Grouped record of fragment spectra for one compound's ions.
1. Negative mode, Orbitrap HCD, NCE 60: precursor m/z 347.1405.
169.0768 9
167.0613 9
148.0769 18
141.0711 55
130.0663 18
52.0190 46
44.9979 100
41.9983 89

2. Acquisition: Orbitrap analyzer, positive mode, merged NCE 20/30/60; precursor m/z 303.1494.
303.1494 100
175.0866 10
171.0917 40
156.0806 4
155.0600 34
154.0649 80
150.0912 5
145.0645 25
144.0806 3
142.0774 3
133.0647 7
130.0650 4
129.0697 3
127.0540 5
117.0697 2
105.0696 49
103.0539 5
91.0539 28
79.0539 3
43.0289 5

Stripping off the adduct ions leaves 302.1423 from 347.1405 as [M+HCOO]-; 302.1421 from 303.1494 as [M+H]+.
Formula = C20H18N2O
Fragments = from the [M+H]+ precursor, 171.0917 C11H11N2+, 155.0600 C10H7N2+, 154.0649 C11H8N+, 105.0696 C8H9+, 91.0539 C7H7+
Name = N'-(1-naphthylmethylene)-3-phenylpropanohydrazide
Smiles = O=C(CCc1ccccc1)NN=Cc1cccc2ccccc12
